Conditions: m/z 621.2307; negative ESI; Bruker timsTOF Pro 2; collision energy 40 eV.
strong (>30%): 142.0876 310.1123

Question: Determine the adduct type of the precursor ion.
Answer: [2M-H]-
Question: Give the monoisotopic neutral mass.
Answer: 311.1191
Question: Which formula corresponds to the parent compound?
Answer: C15H21NO4S
Question: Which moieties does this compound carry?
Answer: carboxylic acid; sulfonamide; benzene ring
Question: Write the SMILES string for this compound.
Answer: C(=O)(O)C1CCC(NS(=O)(=O)Cc2cccc(C)c2)CC1
